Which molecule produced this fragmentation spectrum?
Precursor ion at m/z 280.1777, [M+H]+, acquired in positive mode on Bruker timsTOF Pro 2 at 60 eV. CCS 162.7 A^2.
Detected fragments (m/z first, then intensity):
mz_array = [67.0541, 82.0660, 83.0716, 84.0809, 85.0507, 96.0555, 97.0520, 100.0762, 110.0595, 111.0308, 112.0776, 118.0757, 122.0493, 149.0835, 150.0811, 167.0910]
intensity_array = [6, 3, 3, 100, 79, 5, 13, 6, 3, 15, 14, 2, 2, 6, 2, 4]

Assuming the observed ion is [M+H]+, M is 280.1777 - 1.0073 = 279.1704 Da.
We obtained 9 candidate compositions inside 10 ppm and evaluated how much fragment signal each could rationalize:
C10H22FN5O3 -0.9 ppm, 83%
C13H21N5O2 +3.2 ppm, 97%
C8H19F2N9 -9.8 ppm, 87%
Fragment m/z 150.0811 (C8H10N2O+) is derivable from C13H21N5O2 only; C8H19F2N9 lacks the atoms for it.
C13H21N5O2 was retained as the molecular formula: +3.2 ppm, RDBE 6, best fragment agreement.
Fragment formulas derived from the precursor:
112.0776 C6H10NO+, loss of C7H12N4O
111.0308 C3H3N4O+, loss of C10H19NO
97.0520 C3H5N4+, loss of C10H17NO2
85.0507 C2H5N4+, loss of C11H17NO2
84.0809 C5H10N+, loss of C8H12N4O2; tetrahydropyridinium (piperidine type)
Putative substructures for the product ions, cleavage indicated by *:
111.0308 *C(=O)Nc1nnc[nH]1
85.0507 *Nc1nnc[nH]1
84.0809 *C1CCCN(*)C1
The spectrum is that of 1-(2,2-dimethylpropanoyl)-N-(4H-1,2,4-triazol-3-yl)piperidine-3-carboxamide, C13H21N5O2, SMILES CC(C)(C)C(=O)N1CCCC(C(=O)Nc2nnc[nH]2)C1.
